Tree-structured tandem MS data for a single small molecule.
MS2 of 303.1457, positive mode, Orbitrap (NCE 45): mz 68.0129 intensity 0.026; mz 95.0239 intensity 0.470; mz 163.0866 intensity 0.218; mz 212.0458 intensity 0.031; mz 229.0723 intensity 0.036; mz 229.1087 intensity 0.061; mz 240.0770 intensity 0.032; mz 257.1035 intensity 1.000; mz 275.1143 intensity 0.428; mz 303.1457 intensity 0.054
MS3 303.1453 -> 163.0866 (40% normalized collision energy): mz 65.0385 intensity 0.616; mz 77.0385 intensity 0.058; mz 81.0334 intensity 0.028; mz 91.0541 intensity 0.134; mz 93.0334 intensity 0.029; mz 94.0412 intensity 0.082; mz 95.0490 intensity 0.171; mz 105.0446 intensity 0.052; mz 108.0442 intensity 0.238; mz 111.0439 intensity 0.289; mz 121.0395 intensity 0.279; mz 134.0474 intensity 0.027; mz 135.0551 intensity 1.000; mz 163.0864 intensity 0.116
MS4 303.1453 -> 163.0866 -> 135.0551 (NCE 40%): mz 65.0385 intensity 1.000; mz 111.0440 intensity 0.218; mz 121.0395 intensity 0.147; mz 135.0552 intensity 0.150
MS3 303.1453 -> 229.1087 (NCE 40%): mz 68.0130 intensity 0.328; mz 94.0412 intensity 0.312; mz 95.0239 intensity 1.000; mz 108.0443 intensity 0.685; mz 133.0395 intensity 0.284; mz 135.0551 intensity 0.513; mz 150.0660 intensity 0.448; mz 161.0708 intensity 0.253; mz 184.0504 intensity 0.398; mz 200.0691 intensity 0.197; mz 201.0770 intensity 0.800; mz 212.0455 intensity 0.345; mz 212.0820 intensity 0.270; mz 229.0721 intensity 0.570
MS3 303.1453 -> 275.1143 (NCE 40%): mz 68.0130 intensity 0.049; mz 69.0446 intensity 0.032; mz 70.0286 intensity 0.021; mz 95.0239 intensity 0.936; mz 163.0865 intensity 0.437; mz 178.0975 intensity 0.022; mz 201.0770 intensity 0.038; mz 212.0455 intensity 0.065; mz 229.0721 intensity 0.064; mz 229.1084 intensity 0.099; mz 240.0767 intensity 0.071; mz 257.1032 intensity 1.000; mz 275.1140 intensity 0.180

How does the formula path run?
C15H19N4O3+ -(C3H6O2)-> C12H13N4O+
C15H19N4O3+ -(C2H4)-> C13H15N4O3+
{"adduct": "[M+H]+", "formula": "C15H18N4O3", "smiles": "CCOC(=O)c1cnc(Nc2ccc(OCC)cc2)nc1N", "name": "ethyl 4-amino-2-(4-ethoxyanilino)-5-pyrimidinecarboxylate"}
